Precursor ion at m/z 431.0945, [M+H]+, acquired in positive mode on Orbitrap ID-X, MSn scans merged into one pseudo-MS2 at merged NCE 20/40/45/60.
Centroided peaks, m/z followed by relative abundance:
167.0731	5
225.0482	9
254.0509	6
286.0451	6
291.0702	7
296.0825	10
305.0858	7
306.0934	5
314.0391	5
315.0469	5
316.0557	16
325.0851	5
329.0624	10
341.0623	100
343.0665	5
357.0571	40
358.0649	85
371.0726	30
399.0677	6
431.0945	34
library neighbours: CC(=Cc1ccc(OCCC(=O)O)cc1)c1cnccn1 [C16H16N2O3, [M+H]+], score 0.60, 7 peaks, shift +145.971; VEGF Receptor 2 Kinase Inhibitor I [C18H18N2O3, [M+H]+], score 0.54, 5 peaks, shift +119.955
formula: C20H19ClN4O3S
fragments: 371.0726 C18H16ClN4OS+; 357.0571 C17H14ClN4OS+; 341.0623 C17H14ClN4S+
smiles: COC(=O)CC1N=C(c2ccc(Cl)cc2)c2c(sc(CO)c2C)-n2c(C)nnc21
